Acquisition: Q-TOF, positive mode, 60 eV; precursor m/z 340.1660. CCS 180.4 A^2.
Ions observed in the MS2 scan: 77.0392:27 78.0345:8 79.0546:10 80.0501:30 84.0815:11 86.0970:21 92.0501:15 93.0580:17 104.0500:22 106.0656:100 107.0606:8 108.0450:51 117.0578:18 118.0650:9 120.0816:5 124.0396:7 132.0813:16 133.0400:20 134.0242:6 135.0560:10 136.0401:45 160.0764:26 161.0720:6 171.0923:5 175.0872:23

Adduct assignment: [M+H]+
Molecular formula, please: C19H21N3O3
Which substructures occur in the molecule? carboxylic acid; lactam; tertiary amine; benzene ring; pyridine
2D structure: C(=O)(O)c1cccnc1CN(CC)C1CCN(c2ccccc2)C1=O
